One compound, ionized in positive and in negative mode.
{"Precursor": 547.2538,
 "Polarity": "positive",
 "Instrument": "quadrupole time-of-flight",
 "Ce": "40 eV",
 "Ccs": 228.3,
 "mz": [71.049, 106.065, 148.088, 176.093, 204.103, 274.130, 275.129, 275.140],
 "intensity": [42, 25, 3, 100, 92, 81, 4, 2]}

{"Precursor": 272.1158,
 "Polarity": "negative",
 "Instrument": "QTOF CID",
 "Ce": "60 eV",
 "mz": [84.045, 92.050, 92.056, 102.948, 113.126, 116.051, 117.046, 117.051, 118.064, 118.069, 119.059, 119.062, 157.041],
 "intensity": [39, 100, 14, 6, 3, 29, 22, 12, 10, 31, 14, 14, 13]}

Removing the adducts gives 273.1233 from 547.2538 as [2M+H]+; 273.1231 from 272.1158 as [M-H]-.
Which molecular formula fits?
C13H15N5O2
Annotated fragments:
from the [M-H]- precursor, 118.069 C8H8N-; 116.051 C8H6N-; 92.050 C6H6N-; 84.045 C4H6NO-
Inferred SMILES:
O=C(Nc1ccc(Cc2nnn[nH]2)cc1)C1CCCO1
